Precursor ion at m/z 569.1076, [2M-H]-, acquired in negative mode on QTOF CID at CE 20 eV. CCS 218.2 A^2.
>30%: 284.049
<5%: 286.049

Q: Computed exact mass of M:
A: 285.0568
Q: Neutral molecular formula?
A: C13H13ClFNO3
